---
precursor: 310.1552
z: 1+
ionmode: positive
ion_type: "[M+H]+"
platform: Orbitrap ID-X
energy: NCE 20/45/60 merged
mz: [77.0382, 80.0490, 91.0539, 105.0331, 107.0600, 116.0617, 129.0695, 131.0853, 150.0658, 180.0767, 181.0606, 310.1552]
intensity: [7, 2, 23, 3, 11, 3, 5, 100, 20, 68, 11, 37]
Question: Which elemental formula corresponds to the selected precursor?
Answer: C18H20N3O2+
Question: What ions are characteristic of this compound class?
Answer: 91.0539 = benzyl/tropylium, 77.0382 = phenyl
Question: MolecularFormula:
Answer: C18H19N3O2
Question: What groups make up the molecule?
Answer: amide, benzene ring
Question: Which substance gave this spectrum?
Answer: N-(1,2,3,4-tetrahydronaphthalen-1-yl)-5H,7H,8H-pyrano[4,3-c]pyridazine-3-carboxamide
Question: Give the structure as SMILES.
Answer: O=C(NC1CCCc2ccccc21)c1cc2c(nn1)CCOC2
